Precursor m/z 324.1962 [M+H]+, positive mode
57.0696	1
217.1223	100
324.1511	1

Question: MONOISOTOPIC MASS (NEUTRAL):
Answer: 323.1885
Question: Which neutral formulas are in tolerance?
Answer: C21H25NO2 (+1.2 ppm), C11H23F2N7O2 (+2.5 ppm), C13H29N3O4S (+3.2 ppm); 11 CHNOPSFCl formulas within 5 ppm
Question: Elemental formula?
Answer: C21H25NO2
Question: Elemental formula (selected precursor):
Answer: C21H26NO2+
Question: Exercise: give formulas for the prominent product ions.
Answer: 217.1223 C14H17O2+
Question: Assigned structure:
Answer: Cc1ccccc1NC(=O)CCC(=O)c1ccc(C(C)(C)C)cc1
Question: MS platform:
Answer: Orbitrap ID-X
Question: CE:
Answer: 20% (normalized)
